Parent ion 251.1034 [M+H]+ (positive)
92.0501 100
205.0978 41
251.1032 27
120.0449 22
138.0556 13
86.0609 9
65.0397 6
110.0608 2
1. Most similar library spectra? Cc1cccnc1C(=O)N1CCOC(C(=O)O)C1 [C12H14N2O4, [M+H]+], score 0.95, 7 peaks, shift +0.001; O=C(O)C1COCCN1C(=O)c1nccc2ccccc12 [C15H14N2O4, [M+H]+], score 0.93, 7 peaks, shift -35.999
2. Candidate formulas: C12H20ClFS (+1.2 ppm), C12H14N2O4 (+3.1 ppm), C10H16F2N2OS (+3.9 ppm), C13H15FN2S (+8.5 ppm), C12H15ClN4 (-9.6 ppm); 15 CHNOPSFCl formulas within 10 ppm
3. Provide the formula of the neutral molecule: C12H14N2O4
4. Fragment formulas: 205.0978 C11H13N2O2+; 120.0449 C7H6NO+; 92.0501 C6H6N+; 86.0609 C4H8NO+
5. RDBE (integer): 7
6. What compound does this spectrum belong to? 4-(6-methylpyridine-2-carbonyl)morpholine-3-carboxylic acid
7. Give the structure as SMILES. Cc1cccc(C(=O)N2CCOCC2C(=O)O)n1
8. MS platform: Bruker timsTOF Pro 2
9. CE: stepped 20/40/60 eV
10. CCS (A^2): 153.0
